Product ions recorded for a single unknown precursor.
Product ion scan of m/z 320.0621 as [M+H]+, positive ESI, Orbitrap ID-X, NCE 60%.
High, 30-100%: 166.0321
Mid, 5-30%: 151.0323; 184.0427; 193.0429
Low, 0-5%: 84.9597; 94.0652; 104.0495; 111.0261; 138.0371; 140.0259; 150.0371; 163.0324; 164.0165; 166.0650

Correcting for [M+H]+, the parent compound comes out at 320.0621 - 1.0073 = 319.0548 Da.
Formula: C15H14ClN3OS, +0.7 ppm, RDBE 10 (one of 35 candidates at 5 ppm).
How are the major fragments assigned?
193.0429 C9H9N2OS+, loss of C6H6ClN
151.0323 C7H7N2S+, loss of C8H8ClNO
Structural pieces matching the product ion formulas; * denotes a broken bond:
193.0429 *Cc1nc2sc(C)c(C)c2c(=O)[nH]1
What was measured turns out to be Cc1sc2nc(CNc3ccccc3Cl)[nH]c(=O)c2c1C, i.e. C15H14ClN3OS.
A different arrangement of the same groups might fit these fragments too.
